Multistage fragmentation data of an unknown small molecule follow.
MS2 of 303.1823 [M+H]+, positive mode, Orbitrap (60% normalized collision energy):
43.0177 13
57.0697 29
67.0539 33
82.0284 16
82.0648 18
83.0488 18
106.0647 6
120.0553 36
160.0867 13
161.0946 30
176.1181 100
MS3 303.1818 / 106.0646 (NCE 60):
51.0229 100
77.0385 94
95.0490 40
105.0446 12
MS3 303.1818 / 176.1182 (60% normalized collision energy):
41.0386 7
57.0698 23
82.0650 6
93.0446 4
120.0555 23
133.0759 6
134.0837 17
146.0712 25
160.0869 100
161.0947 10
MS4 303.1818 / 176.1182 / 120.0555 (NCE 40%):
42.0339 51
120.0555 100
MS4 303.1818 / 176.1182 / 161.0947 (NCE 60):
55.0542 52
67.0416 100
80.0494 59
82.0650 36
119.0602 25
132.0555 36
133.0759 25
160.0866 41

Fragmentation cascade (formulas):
C16H23N4O2+, minus C6H9NO2 gives C10H14N3+, minus C4H8 gives C6H6N3+
C16H23N4O2+, minus C6H9NO2 gives C10H14N3+, minus CH3 gives C9H11N3+
1. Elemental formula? C16H22N4O2
2. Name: 2-tert-butyl-N-[(oxolan-2-yl)methyl]imidazo[1,2-b]pyridazine-6-carboxamide
3. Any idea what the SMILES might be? CC(C)(C)c1cn2nc(C(=O)NCC3CCCO3)ccc2n1
